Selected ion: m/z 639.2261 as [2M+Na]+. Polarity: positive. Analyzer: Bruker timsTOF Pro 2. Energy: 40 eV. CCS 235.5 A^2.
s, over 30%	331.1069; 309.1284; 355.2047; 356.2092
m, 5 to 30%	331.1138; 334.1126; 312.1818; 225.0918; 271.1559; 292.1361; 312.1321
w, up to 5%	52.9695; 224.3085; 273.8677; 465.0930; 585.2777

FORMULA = C15H20N2O3S
SMILES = CS(=O)(=O)C1CCN(C(=O)NCC2Cc3ccccc32)C1
